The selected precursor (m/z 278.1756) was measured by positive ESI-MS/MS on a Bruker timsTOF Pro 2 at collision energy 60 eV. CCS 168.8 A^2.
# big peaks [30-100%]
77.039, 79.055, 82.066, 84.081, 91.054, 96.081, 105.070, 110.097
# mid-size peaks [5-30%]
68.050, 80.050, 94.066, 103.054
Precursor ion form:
[M+H]+
What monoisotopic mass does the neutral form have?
277.1678
Write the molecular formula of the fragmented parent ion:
C16H24NO3+
Give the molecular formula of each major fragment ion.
110.097 C7H12N+; 105.070 C8H9+; 96.081 C6H10N+; 91.054 C7H7+; 84.081 C5H10N+; 82.066 C5H8N+; 79.055 C6H7+; 77.039 C6H5+
Composition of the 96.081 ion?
C6H10N+
Neutral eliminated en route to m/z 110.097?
C9H12O3
Do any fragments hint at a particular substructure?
84.081 = tetrahydropyridinium (piperidine type), 77.039 = phenyl
State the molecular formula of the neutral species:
C16H23NO3
Sum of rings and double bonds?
6
List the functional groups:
carboxylic acid, tertiary amine, benzene ring, piperidine
Best-matching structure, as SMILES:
Cc1ccc(C)c(OCCN2CCCC(C(=O)O)C2)c1
Which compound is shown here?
1-[2-(2,5-dimethylphenoxy)ethyl]piperidine-3-carboxylic acid
